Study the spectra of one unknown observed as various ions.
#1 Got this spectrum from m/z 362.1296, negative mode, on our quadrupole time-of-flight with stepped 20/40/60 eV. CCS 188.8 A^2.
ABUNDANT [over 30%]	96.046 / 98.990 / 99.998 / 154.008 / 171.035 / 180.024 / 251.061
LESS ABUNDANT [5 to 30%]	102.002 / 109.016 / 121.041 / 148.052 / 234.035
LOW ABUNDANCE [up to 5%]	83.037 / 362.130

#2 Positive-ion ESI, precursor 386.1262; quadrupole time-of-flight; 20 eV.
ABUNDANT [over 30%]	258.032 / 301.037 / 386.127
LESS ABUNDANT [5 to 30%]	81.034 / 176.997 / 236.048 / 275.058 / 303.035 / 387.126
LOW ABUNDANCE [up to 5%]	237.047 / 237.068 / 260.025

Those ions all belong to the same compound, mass 363.1369 from 362.1296 as [M-H]-, 363.1370 from 386.1262 as [M+Na]+.
1. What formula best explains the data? C16H21N5O3S
2. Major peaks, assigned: from the [M-H]- precursor, 251.061 C10H11N4O2S-; 180.024 C7H6N3OS-; 171.035 C5H7N4OS-; 154.008 C5H4N3OS-; 99.998 C2H2N3S-
3. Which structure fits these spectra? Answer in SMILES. CC(Sc1nncn1Cc1ccco1)C(=O)NC(=O)NC1CCCC1
